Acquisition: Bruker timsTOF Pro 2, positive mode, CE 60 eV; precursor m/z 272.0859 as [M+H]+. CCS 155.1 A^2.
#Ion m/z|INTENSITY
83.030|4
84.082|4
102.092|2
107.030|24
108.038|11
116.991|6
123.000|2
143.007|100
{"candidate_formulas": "C8H12F3N3O4 (+2.3 ppm), C13H15ClFNO2 (+4.0 ppm), C7H10FN9S (+8.2 ppm), C8H13ClF3N5 (-9.3 ppm); 28 CHNOPSFCl formulas within 10 ppm", "formula": "C13H15ClFNO2", "fragments": "143.007 C7H5ClF+; 108.038 C7H5F+; 107.030 C7H4F+", "smiles": "C(O)C1CCCN1C(=O)Cc1c(F)cccc1Cl"}
